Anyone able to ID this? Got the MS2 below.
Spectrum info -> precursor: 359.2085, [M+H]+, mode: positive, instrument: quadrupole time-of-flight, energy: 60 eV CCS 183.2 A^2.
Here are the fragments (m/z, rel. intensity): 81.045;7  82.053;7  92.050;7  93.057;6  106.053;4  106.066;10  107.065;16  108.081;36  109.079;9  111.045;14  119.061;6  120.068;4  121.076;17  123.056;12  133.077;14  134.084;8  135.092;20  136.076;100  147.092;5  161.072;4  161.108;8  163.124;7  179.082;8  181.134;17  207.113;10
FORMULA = C19H26N4O3
SMILES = CCn1ccnc1C1OCCCC1C(=O)NCc1ccc(C)n(C)c1=O
